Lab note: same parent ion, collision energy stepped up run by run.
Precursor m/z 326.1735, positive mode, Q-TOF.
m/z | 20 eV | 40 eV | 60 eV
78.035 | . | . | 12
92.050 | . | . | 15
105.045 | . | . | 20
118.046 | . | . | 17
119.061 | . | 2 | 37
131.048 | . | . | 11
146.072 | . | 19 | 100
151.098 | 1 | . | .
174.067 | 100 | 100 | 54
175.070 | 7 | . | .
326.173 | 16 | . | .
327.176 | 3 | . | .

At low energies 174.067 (C9H8N3O+) dominates the spectrum; 146.072 (C8H8N3+) does so at high energies.
Name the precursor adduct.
[M+H]+
Main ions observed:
174.067 C9H8N3O+; 146.072 C8H8N3+; 119.061 C7H7N2+; 105.045 C6H5N2+; 92.050 C6H6N+; 78.035 C5H4N+
Identify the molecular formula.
C16H19N7O
Compound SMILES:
Cc1nn(C)c2ncc(C(=O)N3CCCCC3c3nc[nH]n3)cc12
